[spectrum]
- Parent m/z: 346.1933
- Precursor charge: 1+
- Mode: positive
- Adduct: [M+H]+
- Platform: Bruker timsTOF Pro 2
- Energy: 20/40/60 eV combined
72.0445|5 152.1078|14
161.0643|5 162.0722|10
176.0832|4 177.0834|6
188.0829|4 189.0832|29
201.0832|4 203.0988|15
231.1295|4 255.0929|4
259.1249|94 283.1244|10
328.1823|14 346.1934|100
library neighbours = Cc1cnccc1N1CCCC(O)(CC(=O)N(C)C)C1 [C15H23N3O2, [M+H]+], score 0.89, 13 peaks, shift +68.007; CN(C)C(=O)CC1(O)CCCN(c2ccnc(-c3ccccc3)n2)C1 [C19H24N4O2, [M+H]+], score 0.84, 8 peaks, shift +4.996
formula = C19H24FN3O2
smiles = C1CCC(O)(CC(=O)N(C)C)CN1c1cc(C)nc2ccc(F)cc12
name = 2-[1-(6-fluoro-2-methylquinolin-4-yl)-3-hydroxypiperidin-3-yl]-N,N-dimethylacetamide
